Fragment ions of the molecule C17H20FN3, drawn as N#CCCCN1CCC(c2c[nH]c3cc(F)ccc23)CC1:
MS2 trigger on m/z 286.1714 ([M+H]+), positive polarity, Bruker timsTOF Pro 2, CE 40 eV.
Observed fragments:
68.0501 10 C4H6N+
82.0653 8 C5H8N+
95.0607 8 C5H7N2+
96.0810 19 C6H10N+
97.0764 70 C5H9N2+
111.1045 23 C7H13N+
123.0920 46 C7H11N2+
124.0559 30
149.1077 11 C9H13N2+
151.1233 100 C9H15N2+
202.1031 8 C13H13FN+
Collision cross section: 172.1
